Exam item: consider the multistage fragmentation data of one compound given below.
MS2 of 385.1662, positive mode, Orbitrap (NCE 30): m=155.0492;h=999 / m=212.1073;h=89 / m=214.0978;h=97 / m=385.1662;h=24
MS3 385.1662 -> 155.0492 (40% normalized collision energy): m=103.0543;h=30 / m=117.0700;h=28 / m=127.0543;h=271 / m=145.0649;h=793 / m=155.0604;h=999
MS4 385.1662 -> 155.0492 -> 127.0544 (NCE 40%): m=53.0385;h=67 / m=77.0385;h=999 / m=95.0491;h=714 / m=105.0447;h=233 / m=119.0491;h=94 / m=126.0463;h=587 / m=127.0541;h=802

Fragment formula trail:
C23H21N4O2+ -(C12H14N4O)-> C11H7O+ -(CO)-> C10H7+
What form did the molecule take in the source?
[M+H]+
MolecularFormula:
C23H20N4O2
Annotated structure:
O=C(NCCCn1nc(-c2ccncc2)ccc1=O)c1ccc2ccccc2c1
